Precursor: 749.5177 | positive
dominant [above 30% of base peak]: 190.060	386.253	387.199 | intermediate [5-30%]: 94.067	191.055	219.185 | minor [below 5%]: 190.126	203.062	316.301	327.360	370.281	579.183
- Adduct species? [2M+Na]+
- Which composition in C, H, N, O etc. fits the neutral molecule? C19H33N5O2
- Moieties: methoxy; tertiary amine; urea; piperidine; pyrazole
- Give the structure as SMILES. COCCn1cc(NC(=O)N2CCCC(CN3CCC(C)CC3)C2)cn1
- Which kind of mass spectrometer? Bruker timsTOF Pro 2
- CE: 60 eV
- CCS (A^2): 270.4
